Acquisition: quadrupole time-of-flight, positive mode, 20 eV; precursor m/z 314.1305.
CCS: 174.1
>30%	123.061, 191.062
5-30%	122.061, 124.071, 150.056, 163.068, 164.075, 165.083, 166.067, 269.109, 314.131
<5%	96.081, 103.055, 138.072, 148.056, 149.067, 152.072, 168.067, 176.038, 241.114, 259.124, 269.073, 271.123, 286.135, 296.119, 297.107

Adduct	[M+H]+
Neutral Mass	313.1227
Precursor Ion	C17H17FN3O2+
Fragments	191.062 C10H8FN2O+; 165.083 C9H10FN2+; 164.075 C9H9FN2+; 163.068 C9H8FN2+; 123.061 C8H8F+
Formula	C17H16FN3O2
Rdbe	11
Groups	benzene ring; aryl fluoride
Smiles	Cc1cc(F)ccc1Cc1noc(-c2noc3c2CCCC3)n1
